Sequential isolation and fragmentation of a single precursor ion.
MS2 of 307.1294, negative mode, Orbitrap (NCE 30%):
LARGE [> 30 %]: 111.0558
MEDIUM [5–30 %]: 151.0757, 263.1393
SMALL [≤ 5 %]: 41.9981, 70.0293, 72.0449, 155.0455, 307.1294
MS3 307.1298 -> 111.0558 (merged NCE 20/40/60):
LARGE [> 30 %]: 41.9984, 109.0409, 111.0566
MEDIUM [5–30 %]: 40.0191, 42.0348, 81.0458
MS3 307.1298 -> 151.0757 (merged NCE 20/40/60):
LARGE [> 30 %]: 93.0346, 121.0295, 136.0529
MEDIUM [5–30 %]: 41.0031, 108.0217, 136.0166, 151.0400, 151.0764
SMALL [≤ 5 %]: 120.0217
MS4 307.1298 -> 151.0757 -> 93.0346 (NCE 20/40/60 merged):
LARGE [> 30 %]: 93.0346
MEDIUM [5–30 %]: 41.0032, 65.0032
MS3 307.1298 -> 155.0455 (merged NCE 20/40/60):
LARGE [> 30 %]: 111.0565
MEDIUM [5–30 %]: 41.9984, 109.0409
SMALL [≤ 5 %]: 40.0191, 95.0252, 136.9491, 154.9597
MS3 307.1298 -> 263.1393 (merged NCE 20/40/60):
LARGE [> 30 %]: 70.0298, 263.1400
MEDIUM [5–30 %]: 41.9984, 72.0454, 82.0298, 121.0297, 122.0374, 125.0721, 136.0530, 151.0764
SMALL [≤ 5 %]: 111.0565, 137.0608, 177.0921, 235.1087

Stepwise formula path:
C15H19N2O5- -(C10H12O4)-> C5H7N2O-
C15H19N2O5- -(C6H8N2O3)-> C9H11O2- -(C3H6O)-> C6H5O-
C15H19N2O5- -(C9H12O2)-> C6H7N2O3-
C15H19N2O5- -(CO2)-> C14H19N2O3-
{"adduct": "[M-H]-", "formula": "C15H20N2O5", "smiles": "COc1cc(CN2CCNC(=O)C2CC(=O)O)cc(OC)c1"}
